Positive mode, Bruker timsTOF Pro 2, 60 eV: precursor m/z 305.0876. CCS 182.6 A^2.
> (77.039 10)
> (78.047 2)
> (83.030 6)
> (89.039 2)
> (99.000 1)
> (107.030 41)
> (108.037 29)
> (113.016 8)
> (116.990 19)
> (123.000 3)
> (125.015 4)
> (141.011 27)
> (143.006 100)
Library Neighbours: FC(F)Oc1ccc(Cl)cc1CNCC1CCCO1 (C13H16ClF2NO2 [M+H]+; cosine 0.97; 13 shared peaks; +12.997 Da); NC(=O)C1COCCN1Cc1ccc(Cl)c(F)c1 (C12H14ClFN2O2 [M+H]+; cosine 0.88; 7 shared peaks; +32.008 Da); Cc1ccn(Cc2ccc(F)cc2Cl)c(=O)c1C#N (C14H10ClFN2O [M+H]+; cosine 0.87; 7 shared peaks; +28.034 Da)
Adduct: [M+H]+
Formula: C13H15ClF2N2O2
Precursor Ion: C13H16ClF2N2O2+
Fragments: 141.011 C7H6ClO+; 125.015 C7H6Cl+; 77.039 C6H5+
Diagnostic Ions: 125.015 = chlorobenzyl; 77.039 = phenyl
Smiles: c1(OC(F)F)ccc(Cl)cc1CNC1CCC(=O)NC1
